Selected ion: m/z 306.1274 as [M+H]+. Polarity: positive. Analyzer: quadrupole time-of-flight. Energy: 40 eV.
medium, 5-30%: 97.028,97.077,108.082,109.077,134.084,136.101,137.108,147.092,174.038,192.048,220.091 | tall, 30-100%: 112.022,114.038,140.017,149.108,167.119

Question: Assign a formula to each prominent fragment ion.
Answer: 174.038 C10H8NS+, 167.119 C9H15N2O+, 149.108 C9H13N2+, 140.017 C6H6NOS+, 137.108 C8H13N2+, 114.038 C5H8NS+, 112.022 C5H6NS+, 109.077 C6H9N2+
Question: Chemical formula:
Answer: C15H19N3O2S
Question: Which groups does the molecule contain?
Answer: amide; thiophene; pyrazole
Question: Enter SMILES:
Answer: Cc1cscc1NC(=O)C1CCOC1c1cnn(C)c1C
